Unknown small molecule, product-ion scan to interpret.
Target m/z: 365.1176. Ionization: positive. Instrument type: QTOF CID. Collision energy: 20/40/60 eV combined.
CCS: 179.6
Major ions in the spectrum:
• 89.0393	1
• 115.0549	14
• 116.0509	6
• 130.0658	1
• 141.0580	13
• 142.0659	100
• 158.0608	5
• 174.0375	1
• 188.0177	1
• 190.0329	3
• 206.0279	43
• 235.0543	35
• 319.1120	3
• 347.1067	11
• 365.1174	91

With [M+H]+ as the ion type, we get M = 365.1176 - 1.0073 = 364.1103.
Exam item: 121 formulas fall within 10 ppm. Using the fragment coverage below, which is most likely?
C16H18FN4O3P +0.7 ppm, 100%
C18H16N6OS -0.8 ppm, 99%
C10H18ClFN10S -1.6 ppm, 95%
C15H14F2N6O3 +2.1 ppm, 100%
C17H20N2O5S +2.8 ppm, 100%
Fragment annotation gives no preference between C17H20N2O5S and C15H14F2N6O3; C17H20N2O5S is the formula (+2.8 ppm, RDBE 9).
Here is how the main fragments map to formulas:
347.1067 C17H19N2O4S+, loss of water (H2O)
235.0543 C11H11N2O2S+, loss of C6H10O3
206.0279 C10H8NO2S+, loss of C7H13NO3
142.0659 C10H8N+, loss of C7H13NO5S
This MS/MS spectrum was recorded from Cc1ccc2cccnc2c1S(=O)(=O)NCC1(C(=O)O)CCOCC1, which has the formula C17H20N2O5S.
